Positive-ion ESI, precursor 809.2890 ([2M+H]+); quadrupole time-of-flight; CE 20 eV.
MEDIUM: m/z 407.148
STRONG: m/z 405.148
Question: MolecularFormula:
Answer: C20H24N2O5S
